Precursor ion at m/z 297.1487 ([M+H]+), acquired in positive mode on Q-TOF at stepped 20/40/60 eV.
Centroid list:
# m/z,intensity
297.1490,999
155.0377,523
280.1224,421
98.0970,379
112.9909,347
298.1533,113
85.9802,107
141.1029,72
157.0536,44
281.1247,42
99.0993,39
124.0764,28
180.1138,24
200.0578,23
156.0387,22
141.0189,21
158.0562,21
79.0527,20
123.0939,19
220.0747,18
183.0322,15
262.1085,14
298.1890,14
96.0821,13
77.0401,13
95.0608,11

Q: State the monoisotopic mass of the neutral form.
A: 296.1404
Q: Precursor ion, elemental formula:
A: C14H22ClN4O+
Q: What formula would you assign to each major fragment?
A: 280.1224 C14H19ClN3O+; 155.0377 C7H8ClN2+; 98.0970 C6H12N+
Q: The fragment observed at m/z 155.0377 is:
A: C7H8ClN2+
Q: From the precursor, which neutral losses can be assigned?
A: H3N (ammonia) to 280.1224
Q: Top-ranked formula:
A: C14H21ClN4O
Q: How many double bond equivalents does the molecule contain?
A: 6
Q: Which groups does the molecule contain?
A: amide; primary amine; piperidine; pyrimidine; aryl chloride
Q: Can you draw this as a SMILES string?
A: CC(C)c1ncc(Cl)c(C(=O)N2CCC(CN)CC2)n1
